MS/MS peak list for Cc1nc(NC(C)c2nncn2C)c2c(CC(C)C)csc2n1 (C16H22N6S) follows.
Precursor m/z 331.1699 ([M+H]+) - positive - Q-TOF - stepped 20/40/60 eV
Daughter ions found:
mass_to_charge = np.array([84.056, 164.042, 190.045, 204.060, 205.068, 221.112, 248.123, 331.171])
relInt = np.array([20, 52, 178, 166, 52, 29, 999, 435])
ion = ["C3H6N3+", "C8H8N2S+", "C9H8N3S+", "C10H10N3S+", "C10H11N3S+", "", "C13H18N3S+", "C16H23N6S+"]
CCS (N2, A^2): 180.3
